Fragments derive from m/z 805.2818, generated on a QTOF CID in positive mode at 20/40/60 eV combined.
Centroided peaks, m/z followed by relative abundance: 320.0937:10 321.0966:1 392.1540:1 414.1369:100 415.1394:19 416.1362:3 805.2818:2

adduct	[2M+Na]+
formula	C20H25NO5S
smiles	CCCOc1ccc(C(=O)N(Cc2ccc(C)o2)C2CCS(=O)(=O)C2)cc1
